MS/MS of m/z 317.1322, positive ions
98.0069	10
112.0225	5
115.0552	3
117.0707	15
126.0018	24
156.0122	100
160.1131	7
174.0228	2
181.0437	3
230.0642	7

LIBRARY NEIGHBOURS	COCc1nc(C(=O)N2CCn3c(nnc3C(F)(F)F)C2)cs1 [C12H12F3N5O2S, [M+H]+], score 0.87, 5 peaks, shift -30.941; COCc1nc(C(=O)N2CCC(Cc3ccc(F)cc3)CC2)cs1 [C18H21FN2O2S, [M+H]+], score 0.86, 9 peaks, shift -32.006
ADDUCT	[M+H]+
CANDIDATE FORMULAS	C17H20N2O2S (+1.2 ppm), C8H21ClN6O5 (-4.0 ppm), C14H18F2N2O4 (+4.6 ppm), C8H19F2N6O3P (+7.9 ppm), C11H25ClN2O4S (+8.1 ppm); 51 CHNOPSFCl formulas within 10 ppm
FORMULA	C17H20N2O2S
PRECURSOR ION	C17H21N2O2S+
FRAGMENTS	181.0437 C8H9N2OS+; 160.1131 C11H14N+; 156.0122 C6H6NO2S+; 126.0018 C5H4NOS+; 117.0707 C9H9+; 112.0225 C5H6NS+; 98.0069 C4H4NS+
GROUPS	amide, methoxy, benzene ring, piperidine, thiazole
SMILES	COCc1nc(C(=O)N2CCC(c3ccccc3)CC2)cs1
INSTRUMENT	Bruker timsTOF Pro 2
COLLISION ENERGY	40 eV
CCS	177.8
